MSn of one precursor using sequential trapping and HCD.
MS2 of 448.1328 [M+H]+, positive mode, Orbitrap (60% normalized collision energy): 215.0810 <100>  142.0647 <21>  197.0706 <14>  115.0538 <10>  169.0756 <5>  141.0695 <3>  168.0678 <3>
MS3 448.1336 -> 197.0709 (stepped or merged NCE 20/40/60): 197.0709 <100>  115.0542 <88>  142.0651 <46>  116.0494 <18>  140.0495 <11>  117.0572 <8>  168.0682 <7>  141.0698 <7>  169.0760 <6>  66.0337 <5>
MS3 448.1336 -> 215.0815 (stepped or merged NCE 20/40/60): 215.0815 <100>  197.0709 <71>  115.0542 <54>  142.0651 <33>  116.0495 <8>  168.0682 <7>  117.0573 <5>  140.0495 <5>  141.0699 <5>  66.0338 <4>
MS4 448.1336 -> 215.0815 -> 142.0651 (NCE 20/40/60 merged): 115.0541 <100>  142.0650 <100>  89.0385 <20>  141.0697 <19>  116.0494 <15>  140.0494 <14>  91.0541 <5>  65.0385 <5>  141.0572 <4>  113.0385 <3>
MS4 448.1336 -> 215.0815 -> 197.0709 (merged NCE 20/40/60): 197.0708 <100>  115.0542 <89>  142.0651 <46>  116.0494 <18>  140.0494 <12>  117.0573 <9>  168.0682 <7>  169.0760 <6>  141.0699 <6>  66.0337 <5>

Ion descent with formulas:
C24H22N3O4S+ -(C12H13NO3S)-> C12H9N2O+
Question: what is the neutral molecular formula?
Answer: C24H21N3O4S
Question: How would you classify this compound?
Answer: Benzenoids > Naphthalenes
Question: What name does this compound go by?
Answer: METHYL 5-{1H,4H,5H-BENZO[G]INDAZOLE-3-AMIDO}-3-ETHOXY-1-BENZOTHIOPHENE-2-CARBOXYLATE
Question: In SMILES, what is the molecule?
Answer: CCOc1c(C(=O)OC)sc2ccc(NC(=O)c3[nH]nc4c3CCc3ccccc3-4)cc12
